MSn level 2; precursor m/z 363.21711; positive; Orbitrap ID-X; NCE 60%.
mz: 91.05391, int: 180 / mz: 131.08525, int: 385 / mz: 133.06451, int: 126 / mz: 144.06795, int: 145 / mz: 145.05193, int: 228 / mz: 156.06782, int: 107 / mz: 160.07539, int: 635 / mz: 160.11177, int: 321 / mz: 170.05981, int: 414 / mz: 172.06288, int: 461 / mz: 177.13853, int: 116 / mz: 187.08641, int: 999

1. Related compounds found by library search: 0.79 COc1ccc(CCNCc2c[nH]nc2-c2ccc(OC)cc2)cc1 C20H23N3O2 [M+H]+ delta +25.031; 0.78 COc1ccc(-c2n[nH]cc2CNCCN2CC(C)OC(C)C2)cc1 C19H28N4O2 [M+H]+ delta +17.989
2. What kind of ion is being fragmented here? [M+H]+
3. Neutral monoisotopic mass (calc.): 362.2107
4. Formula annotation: C22H26N4O
5. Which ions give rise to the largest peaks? 187.08641 C11H11N2O+, 177.13853 C11H17N2+, 172.06288 C10H8N2O+, 170.05981 C11H8NO+, 160.11177 C11H14N+, 144.06795 C9H8N2+, 131.08525 C10H11+, 91.05391 C7H7+
6. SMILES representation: N1(Cc2cn[nH]c2-c2ccc(OC)cc2)CC(CN)C(c2ccccc2)C1
